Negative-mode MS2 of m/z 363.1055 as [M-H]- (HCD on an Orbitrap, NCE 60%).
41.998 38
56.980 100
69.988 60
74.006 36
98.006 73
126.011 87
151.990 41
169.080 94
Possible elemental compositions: C17H21ClN4OS (+0.9 ppm), C19H18F2O5 (+1.5 ppm), C16H19F3O6 (-1.6 ppm); 57 CHNOPSFCl formulas within 5 ppm
Anyone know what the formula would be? C17H21ClN4OS
Which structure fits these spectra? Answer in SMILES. Cc1nc(CN2CCCN(C(=O)Nc3cccc(Cl)c3)CC2)cs1
